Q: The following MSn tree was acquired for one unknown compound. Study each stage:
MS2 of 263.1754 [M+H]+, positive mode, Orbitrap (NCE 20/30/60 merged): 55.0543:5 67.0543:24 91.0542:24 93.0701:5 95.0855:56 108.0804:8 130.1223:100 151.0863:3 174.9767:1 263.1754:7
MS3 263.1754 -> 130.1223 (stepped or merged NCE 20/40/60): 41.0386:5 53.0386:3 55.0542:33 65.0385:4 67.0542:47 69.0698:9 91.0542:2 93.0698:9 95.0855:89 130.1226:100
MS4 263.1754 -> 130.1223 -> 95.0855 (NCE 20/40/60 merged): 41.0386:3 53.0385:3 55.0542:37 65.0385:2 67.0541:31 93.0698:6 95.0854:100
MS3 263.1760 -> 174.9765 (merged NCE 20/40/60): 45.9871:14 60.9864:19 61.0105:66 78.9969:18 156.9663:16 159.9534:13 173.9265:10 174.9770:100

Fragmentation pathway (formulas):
C15H23N2O2+ -(C8H7NO)-> C7H16NO+ -(H5NO)-> C7H11+
1. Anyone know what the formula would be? C15H22N2O2
2. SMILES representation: O=C(NCc1ccccc1)NC1CCCCC1CO
